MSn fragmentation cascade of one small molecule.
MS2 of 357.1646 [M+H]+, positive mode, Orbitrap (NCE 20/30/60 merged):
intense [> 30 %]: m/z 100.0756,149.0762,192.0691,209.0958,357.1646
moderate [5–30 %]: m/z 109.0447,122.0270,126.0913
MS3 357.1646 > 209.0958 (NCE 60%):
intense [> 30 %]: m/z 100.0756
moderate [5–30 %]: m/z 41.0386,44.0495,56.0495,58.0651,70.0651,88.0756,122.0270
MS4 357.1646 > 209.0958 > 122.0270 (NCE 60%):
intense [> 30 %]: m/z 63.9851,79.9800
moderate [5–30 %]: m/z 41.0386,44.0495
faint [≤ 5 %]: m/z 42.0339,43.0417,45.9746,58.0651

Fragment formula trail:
C17H26FN2O3S+ -(C10H9F)-> C7H17N2O3S+ -(C4H9NO)-> C3H8NO2S+
Formula	C17H25FN2O3S
Smiles	O=S(=O)(CCCN1CCOCC1)NC1CCCc2ccc(F)cc21
